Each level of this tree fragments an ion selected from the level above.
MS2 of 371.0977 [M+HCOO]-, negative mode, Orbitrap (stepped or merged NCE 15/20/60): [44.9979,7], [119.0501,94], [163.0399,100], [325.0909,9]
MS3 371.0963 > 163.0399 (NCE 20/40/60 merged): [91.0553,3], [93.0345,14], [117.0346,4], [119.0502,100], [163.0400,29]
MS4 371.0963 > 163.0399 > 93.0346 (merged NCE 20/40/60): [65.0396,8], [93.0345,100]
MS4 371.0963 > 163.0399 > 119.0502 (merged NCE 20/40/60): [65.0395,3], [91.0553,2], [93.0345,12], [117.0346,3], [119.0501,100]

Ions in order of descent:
C16H19O10- -(C7H12O7)-> C9H7O3- -(C3H2O2)-> C6H5O-
C16H19O10- -(C7H12O7)-> C9H7O3- -(CO2)-> C8H7O-
Identify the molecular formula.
C15H18O8
Molecule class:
Carbohydrates and carbohydrate conjugates
Assign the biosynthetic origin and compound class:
Shikimates and Phenylpropanoids; Phenylpropanoids (C6-C3)
Connectivity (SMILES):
O=C(O)C=Cc1ccc(OC2OC(CO)C(O)C(O)C2O)cc1
Exam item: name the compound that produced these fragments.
4-O-beta-D-glucosyl-4-coumaric acid
In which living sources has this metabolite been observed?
Ribes rubrum, Ribes nigrum and 10 more
